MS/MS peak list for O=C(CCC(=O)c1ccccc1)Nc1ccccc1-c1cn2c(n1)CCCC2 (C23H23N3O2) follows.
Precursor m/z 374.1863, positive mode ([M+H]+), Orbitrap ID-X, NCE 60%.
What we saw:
Strong (> 30 %):
105.034,133.065,214.134,328.181
Medium (5–30 %):
115.054,117.070,161.060,237.126
